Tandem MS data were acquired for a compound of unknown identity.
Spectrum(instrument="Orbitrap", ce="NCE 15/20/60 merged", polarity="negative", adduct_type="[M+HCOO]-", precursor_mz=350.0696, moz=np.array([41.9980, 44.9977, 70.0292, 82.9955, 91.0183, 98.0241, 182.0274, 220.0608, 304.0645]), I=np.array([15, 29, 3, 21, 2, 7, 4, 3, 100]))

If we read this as [M+HCOO]-, the neutral should be 350.0696 - 44.9982 = 305.0714 Da.
Elemental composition C15H15NO4S (-2.6 ppm, RDBE 9), picked from 25 formulas within 5 ppm.
Working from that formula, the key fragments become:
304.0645 C15H14NO4S-, loss of formic acid from the adduct (CH2O2)
220.0608 C11H10NO4-, loss of C5H6O2S
182.0274 C8H8NO2S-, loss of C8H8O4
98.0241 C4H4NO2-, loss of C12H12O4S
82.9955 C4H3S-, loss of C12H13NO6
44.9977 CHO2-, loss of C15H15NO4S
41.9980 CNO-, loss of C15H16O5S; cyanate
Fragmentation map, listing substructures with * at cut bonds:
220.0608 *C(=O)NCC(C)(O)c1ccc2c(c1)OCO2
182.0274 *C(C)(O)CNC(=O)c1cccs1
98.0241 *C(=O)NCC(*)(C)O
82.9955 *c1cccs1
The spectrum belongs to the C15H15NO4S compound C(NC(=O)c1cccs1)C(C)(O)c1ccc2c(c1)OCO2.
